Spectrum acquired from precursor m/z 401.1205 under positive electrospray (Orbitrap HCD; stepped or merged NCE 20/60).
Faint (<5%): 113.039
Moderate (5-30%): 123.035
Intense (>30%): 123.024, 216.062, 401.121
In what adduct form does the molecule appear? [M+H]+
So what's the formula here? C23H14F2N4O
State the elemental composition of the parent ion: C23H15F2N4O+
Deduced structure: O=c1c2cnn(-c3ccccc3)c2nc(-c2ccccc2F)n1-c1ccc(F)cc1
Can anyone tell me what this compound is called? 6-(2-fluorophenyl)-5-(4-fluorophenyl)-1-phenyl-1,5-dihydro-4H-pyrazolo[3,4-d]pyrimidin-4-one
